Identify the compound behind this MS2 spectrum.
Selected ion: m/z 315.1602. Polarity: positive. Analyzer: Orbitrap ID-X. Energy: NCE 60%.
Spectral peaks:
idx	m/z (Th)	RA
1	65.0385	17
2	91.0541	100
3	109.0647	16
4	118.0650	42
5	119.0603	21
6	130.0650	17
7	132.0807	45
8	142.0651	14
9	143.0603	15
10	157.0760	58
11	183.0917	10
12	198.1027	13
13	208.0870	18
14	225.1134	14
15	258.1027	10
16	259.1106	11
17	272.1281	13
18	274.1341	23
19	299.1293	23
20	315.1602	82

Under [M+H]+, neutral M equals 315.1602 - 1.0073 = 314.1529 Da.
Entry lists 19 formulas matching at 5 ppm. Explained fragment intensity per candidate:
C16H23FO5 -0.1 ppm, 35%
C10H16F2N10 +0.6 ppm, 94%
C20H18N4 -0.7 ppm, 94%
C12H22N6O2S +1.4 ppm, 74%
C17H19FN4O -4.3 ppm, 93%
Result: C20H18N4 (-0.7 ppm, RDBE 14). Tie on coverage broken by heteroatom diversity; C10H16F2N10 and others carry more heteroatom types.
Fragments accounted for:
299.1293 C19H15N4+, loss of CH4
225.1134 C13H13N4+, loss of C7H6
208.0870 C13H10N3+, loss of C7H9N
91.0541 C7H7+, loss of C13H12N4
Everything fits Cc1ccc(-c2nnc(C)c3nn(-c4ccc(C)cc4)cc23)cc1, a C20H18N4 molecule.
